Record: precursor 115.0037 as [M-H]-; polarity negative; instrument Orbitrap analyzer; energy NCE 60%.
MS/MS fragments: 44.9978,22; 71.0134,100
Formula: C4H4O4
Fragments: 71.0134 C3H3O2-, 44.9978 CHO2-
Rdbe: 3
Class: Carboxylic acids and derivatives / Dicarboxylic acids and derivatives
Smiles: O=C(O)C=CC(=O)O
Reported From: Arabidopsis thaliana, Caenorhabditis elegans, among others
